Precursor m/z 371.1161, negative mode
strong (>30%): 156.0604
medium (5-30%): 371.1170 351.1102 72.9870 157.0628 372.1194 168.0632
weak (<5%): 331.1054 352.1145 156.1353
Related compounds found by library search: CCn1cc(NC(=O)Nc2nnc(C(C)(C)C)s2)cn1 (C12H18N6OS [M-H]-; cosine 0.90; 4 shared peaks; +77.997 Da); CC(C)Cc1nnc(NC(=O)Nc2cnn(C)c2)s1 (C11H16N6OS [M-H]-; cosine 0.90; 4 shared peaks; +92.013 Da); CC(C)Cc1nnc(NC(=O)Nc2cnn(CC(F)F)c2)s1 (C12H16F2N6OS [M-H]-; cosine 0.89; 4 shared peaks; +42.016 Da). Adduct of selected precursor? [M-H]-. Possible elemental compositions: C11H25N4O6PS (+0.4 ppm), C16H19F3N4OS (+0.6 ppm), C12H22ClF5N2O3 (-1.4 ppm), C10H22ClFN8O2S (-6.8 ppm); 111 CHNOPSFCl formulas within 10 ppm. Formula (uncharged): C16H19F3N4OS. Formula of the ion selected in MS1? C16H18F3N4OS-. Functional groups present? urea; benzene ring; trifluoromethyl. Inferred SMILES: CC(C)(C)c1nnc(NC(=O)NC(Cc2ccccc2)C(F)(F)F)s1. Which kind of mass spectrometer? Bruker timsTOF Pro 2. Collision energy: 20/40/60 eV combined. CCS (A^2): 188.2.
